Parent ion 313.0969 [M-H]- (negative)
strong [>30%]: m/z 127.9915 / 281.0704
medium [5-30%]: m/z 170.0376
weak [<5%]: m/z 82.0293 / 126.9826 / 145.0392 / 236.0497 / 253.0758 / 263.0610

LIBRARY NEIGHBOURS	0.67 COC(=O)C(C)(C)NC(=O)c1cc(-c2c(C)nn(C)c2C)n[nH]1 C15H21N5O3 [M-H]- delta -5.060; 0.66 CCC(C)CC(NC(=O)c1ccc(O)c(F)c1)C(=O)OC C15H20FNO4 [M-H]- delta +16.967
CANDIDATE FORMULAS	C12H18N4O4S (-2.2 ppm), C14H19ClN2O4 (+2.7 ppm), C13H16F2N4OS (+9.2 ppm); 53 CHNOPSFCl formulas within 10 ppm
FORMULA	C14H19ClN2O4
NEUTRAL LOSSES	CH4O (methanol) to 281.0704
SMILES	COC(=O)CCCNC(=O)c1cnc(OC(C)C)c(Cl)c1
NAME	methyl 4-{[5-chloro-6-(propan-2-yloxy)pyridin-3-yl]formamido}butanoate
INSTRUMENT	Bruker timsTOF Pro 2
COLLISION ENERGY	stepped 20/40/60 eV
CCS	182.9
